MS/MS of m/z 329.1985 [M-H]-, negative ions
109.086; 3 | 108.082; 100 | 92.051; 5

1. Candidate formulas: C18H26N4O2 (+0.6 ppm), C13H26F4N4O (+4.5 ppm), C17H31ClN2O2 (-4.9 ppm), C11H23FN10O (+5.3 ppm), C15H30N4O2S (-9.6 ppm); 20 CHNOPSFCl formulas within 10 ppm
2. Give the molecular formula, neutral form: C18H26N4O2
3. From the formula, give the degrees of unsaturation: 8
4. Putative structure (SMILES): CC(C)c1[nH]ccc1C(=O)NC(c1nccn1C)C1CCOCC1
5. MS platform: Bruker timsTOF Pro 2
6. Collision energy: 60 eV
7. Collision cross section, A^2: 188.0
